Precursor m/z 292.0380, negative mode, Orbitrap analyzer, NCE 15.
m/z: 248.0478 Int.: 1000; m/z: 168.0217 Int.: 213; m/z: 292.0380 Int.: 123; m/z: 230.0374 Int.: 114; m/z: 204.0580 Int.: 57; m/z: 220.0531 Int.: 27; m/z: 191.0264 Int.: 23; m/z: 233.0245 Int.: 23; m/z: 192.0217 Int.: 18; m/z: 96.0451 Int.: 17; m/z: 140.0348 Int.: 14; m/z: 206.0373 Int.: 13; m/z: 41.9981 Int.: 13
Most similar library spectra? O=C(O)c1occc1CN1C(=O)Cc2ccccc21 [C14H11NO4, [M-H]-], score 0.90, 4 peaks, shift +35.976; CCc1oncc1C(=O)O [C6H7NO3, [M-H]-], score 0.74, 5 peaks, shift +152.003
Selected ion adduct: [M-H]-
Candidate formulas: C14H12ClNO4 (-0.7 ppm), C8H15F3NO3PS (-3.3 ppm), C15H7F4NO (-3.8 ppm); 26 CHNOPSFCl formulas within 5 ppm
Provide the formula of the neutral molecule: C14H12ClNO4
Report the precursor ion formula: C14H11ClNO4-
Which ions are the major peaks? 248.0478 C13H11ClNO2-; 230.0374 C13H9ClNO-; 204.0580 C12H11ClN-; 168.0217 C8H7ClNO-
Structure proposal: Cc1cc(Cl)ccc1C(=O)NCc1ccc(C(=O)O)o1
